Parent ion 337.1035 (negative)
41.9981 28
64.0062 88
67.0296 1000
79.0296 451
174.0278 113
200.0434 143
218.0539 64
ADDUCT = [M-H]-
FORMULA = C14H13F3N6O
PRECURSOR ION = C14H12F3N6O-
DIAGNOSTIC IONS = 41.9981 = cyanate
GROUPS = amide; pyridine; pyrazole; trifluoromethyl
SMILES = c1(C(=O)NCCn2cccn2)cnc2c(c1)c(C(F)(F)F)nn2C
INSTRUMENT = Orbitrap ID-X
COLLISION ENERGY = NCE 60
